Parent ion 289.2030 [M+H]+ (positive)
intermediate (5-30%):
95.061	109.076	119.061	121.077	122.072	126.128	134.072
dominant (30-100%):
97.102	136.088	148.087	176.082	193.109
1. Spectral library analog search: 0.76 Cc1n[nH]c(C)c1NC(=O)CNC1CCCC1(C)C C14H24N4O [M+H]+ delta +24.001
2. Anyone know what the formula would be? C16H24N4O
3. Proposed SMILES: Cc1c(-c2cc(CNC3CCCC3(C)C)on2)cnn1C
4. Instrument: Bruker timsTOF Pro 2
5. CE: 40 eV
6. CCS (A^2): 181.4
